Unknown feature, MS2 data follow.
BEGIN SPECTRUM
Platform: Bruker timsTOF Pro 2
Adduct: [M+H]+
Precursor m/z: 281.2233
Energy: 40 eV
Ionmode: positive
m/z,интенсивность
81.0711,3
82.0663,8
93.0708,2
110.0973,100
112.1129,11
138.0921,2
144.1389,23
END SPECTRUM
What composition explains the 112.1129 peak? C7H14N+
Q: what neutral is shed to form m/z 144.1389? C8H11NO
Give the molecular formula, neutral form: C16H28N2O2
Does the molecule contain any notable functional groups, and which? amide; methoxy; secondary amine; piperidine; pyrrolidine
Suggested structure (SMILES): COCCC1CCN(C(=O)C23CCCC2NCC3)CC1
What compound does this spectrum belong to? rac-1-[(3aR,6aS)-octahydrocyclopenta[b]pyrrole-3a-carbonyl]-4-(2-methoxyethyl)piperidine
